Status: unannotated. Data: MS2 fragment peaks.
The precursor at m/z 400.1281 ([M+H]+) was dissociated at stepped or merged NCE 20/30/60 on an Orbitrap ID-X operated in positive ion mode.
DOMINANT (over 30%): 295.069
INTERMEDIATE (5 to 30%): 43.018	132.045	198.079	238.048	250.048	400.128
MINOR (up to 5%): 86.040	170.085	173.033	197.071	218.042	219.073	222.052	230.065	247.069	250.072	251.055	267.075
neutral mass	399.1206
precursor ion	C18H18F4N3O3+
fragments	295.069 C14H10F3N2O2+, 250.048 C13H7F3NO+, 238.048 C12H7F3NO+, 198.079 C12H10N2O+, 43.018 C2H3O+
formula	C18H17F4N3O3
rdbe	10
groups	amide; alcohol; primary amine; benzene ring; pyridine; pyrrolidine; trifluoromethyl
smiles	NCc1cc(Oc2cccc(C(=O)N3CC(O)C(F)C3)c2)nc(C(F)(F)F)c1
